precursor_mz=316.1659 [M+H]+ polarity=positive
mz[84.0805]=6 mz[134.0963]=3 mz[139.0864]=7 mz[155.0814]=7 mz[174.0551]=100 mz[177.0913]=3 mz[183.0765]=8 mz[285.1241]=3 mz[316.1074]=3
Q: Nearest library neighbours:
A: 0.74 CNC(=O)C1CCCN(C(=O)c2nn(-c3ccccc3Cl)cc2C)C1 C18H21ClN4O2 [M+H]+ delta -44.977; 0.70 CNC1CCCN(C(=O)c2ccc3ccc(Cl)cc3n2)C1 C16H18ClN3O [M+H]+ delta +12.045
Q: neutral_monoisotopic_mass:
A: 315.1583
Q: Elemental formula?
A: C17H21N3O3
Q: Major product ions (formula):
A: 174.0551 C10H8NO2+, 155.0814 C7H11N2O2+, 139.0864 C7H11N2O+
Q: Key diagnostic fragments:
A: 84.0805 = tetrahydropyridinium (piperidine type)
Q: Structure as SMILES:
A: C1CCCN(C(=O)CCc2nc3ccccc3o2)C1C(=O)NC
Q: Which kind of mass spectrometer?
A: Orbitrap ID-X
Q: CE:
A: NCE 30
